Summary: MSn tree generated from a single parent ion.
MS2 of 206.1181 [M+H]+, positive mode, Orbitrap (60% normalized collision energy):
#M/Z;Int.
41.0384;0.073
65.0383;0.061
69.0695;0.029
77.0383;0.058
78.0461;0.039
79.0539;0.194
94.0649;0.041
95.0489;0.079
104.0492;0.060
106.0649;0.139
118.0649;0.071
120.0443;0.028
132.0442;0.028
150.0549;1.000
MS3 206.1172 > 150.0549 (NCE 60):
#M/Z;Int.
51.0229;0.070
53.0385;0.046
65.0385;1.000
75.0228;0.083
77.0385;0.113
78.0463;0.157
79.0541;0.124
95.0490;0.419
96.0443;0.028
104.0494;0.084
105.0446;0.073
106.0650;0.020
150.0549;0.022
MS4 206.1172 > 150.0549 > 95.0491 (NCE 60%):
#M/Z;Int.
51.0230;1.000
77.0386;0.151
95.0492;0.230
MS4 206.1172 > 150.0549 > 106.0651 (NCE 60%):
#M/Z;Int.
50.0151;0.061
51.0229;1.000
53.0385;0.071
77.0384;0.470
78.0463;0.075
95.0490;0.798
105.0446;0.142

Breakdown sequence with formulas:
C12H16NO2+ -(C4H8)-> C8H8NO2+ -(C2HNO)-> C6H7O+
C12H16NO2+ -(C4H8)-> C8H8NO2+ -(CO2)-> C7H8N+
{"formula": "C12H15NO2", "smiles": "O=C(O)c1ccc(N2CCCCC2)cc1"}
